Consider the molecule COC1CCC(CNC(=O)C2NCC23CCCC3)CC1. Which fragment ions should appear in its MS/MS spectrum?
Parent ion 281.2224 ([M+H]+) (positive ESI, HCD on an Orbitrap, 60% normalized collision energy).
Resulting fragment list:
peak_mz	abundance
53.038	2
55.054	10
67.054	44
79.054	36
81.069	40
82.065	3
91.054	4
93.069	18
95.049	6
95.085	100
109.064	76
110.096	52
112.112	6
126.091	2
